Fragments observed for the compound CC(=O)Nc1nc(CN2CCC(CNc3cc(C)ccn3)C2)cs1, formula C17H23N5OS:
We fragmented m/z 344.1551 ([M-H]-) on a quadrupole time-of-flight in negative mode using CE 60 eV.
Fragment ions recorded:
       m/z   Relative assignment
    83.026        999
    97.995         85   C3H2N2S-
   105.033         34
   107.062        103    C6H7N2-
   111.003         92   C4H3N2S-
   112.008         56   C4H4N2S-
   154.020         31
   190.133         29  C11H16N3-
